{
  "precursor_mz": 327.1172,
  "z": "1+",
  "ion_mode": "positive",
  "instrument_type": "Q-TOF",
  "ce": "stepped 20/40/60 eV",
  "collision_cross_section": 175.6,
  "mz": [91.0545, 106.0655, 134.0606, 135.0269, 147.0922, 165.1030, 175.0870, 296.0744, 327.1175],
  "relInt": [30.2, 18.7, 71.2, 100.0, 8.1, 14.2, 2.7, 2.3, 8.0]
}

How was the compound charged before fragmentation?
[M+H]+
Monoisotopic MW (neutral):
326.1089
Precursor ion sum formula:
C18H19N2O2S+
Which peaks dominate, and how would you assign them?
165.1030 C9H13N2O+; 135.0269 C8H7S+; 134.0606 C8H8NO+; 106.0655 C7H8N+; 91.0545 C7H7+
Identify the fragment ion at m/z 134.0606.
C8H8NO+
What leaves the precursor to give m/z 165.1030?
C9H6OS
Key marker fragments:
91.0545 = benzyl/tropylium
Top-ranked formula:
C18H18N2O2S
Determine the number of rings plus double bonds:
11
Functional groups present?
amide, thioether, benzene ring
Can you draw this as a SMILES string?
CNC(=O)Cc1ccccc1NC(=O)C1CSc2ccccc21
Name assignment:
N-{2-[(methylcarbamoyl)methyl]phenyl}-2,3-dihydro-1-benzothiophene-3-carboxamide
